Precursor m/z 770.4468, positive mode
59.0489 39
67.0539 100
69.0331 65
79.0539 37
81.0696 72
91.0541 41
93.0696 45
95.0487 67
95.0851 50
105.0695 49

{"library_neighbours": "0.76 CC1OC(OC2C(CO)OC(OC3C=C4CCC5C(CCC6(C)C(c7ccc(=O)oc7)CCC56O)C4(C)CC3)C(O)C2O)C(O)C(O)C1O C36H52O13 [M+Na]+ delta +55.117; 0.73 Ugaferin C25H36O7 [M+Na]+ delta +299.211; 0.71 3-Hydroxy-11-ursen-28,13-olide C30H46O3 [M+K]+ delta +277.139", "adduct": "[M+H]+", "formula": "C43H63NO11", "fragments": "95.0851 C7H11+; 95.0487 C6H7O+; 81.0696 C6H9+; 69.0331 C4H5O+; 67.0539 C5H7+", "class": "Macrolides and analogues / Milbemycins", "smiles": "COC1CC(OC2C(C)=CCC3CC(CC4(CCC(C)C(C5CCCCC5)O4)O3)OC(=O)C3C=C(C)C(=NO)C4OCC(=CC=CC2C)C34O)OC(C)C1O", "name": "selamectin", "instrument": "Orbitrap ID-X", "collision_energy": "NCE 60"}
